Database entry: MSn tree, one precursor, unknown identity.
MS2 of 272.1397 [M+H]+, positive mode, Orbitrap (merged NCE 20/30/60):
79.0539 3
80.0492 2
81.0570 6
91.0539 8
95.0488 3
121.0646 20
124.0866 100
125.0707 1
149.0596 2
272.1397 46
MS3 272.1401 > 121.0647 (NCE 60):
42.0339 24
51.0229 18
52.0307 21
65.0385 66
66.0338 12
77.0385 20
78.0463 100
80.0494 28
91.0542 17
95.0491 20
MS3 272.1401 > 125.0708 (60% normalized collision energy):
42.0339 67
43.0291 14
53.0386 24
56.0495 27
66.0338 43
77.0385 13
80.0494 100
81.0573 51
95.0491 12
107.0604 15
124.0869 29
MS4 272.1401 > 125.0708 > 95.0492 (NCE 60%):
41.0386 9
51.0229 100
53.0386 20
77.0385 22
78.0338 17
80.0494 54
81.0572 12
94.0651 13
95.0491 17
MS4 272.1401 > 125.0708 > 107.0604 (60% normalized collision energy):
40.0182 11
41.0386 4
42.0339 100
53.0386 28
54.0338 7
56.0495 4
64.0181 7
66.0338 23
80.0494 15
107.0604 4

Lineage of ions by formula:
C15H18N3O2+ -(C7H9N3O)-> C8H9O+
Formula: C15H17N3O2
Smiles: c1(C)nnc(NC(=O)Cc2cccc(OC)c2)cc1C
